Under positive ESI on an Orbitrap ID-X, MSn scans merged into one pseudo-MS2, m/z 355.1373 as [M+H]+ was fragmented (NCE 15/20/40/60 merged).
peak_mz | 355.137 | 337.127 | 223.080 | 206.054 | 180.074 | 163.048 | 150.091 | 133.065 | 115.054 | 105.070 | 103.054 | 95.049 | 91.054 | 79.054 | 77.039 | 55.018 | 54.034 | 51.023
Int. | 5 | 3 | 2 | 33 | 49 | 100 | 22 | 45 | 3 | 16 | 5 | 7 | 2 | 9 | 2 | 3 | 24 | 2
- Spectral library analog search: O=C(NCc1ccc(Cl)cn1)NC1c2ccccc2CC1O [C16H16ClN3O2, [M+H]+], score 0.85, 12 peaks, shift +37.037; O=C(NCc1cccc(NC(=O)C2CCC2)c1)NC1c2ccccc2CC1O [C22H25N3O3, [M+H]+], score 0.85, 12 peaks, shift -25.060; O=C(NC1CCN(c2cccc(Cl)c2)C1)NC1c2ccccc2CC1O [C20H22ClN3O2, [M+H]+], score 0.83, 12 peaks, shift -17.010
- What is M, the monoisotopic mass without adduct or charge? 354.1304
- Top-ranked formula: C16H17F3N4O2
- Structure, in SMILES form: N(Cc1nccn1CC(F)(F)F)C(=O)NC1c2ccccc2CC1O
